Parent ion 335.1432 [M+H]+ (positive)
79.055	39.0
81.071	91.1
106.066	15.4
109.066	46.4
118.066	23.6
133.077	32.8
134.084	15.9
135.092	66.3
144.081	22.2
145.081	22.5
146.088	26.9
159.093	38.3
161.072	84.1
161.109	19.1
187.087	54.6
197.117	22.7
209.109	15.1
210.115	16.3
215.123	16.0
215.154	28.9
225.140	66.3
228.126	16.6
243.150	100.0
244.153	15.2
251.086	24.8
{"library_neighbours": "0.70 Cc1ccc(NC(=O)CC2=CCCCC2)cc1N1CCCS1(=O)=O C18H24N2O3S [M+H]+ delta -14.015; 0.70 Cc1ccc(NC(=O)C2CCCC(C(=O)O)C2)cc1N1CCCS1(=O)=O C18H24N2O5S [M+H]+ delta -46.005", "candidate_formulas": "C17H19F5O (+0.9 ppm), C12H17F3N6O2 (-1.8 ppm), C17H22N2O3S (+2.4 ppm), C19H20F2O3 (-6.4 ppm); 63 CHNOPSFCl formulas within 10 ppm", "formula": "C17H22N2O3S", "fragments": "243.150 C15H19N2O+, 225.140 C15H17N2+, 161.072 C9H9N2O+, 135.092 C8H11N2+, 81.071 C6H9+", "smiles": "S1(=O)(=O)CCCN1c1cc(NC(=O)C2(C)CC(=C)C2)ccc1C", "name": "N-[3-(1,1-dioxo-1lambda6,2-thiazolidin-2-yl)-4-methylphenyl]-1-methyl-3-methylidenecyclobutane-1-carboxamide", "instrument": "Bruker timsTOF Pro 2", "collision_energy": "40 eV", "ccs": "182.3"}
